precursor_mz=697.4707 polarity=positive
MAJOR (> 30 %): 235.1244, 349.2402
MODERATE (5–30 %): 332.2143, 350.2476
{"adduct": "[2M+H]+", "formula": "C19H29FN4O", "precursor_ion": "C38H59F2N8O2+", "groups": "amide; primary amine; tertiary amine; aniline nitrogen; benzene ring; piperidine; piperazine", "smiles": "C1CN(c2ccc(C(=O)N3CCCCC3CN)cc2F)CCN1CC", "instrument": "Bruker timsTOF Pro 2", "collision_energy": "20/40/60 eV combined", "ccs": "268.7"}
